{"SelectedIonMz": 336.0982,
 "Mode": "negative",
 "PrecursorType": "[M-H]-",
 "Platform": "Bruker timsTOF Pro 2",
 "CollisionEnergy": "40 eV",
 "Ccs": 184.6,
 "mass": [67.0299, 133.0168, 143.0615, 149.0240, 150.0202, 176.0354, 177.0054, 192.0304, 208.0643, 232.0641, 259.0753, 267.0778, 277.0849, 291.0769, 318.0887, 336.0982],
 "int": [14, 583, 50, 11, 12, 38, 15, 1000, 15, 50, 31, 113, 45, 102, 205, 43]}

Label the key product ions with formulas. 318.0887 C18H12N3O3-; 192.0304 C9H6NO4-; 133.0168 C7H3NO2-. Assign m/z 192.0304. C9H6NO4-. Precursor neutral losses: H2O (water) to 318.0887. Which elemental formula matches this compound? C18H15N3O4. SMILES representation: O(C)C(=O)c1ccc(NC(=O)c2cccc(-n3ccnc3)c2)c(O)c1.
